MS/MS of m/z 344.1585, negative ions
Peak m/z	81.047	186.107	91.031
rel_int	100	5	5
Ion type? [M-H]-
Which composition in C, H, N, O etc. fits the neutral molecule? C19H21F2N3O
Which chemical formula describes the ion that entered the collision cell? C19H20F2N3O-
Assigned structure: O=C(CC1C=CCC1)NC(Cc1nccn1C(F)F)c1ccccc1
MS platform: Bruker timsTOF Pro 2
Which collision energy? 60 eV
CCS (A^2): 182.2
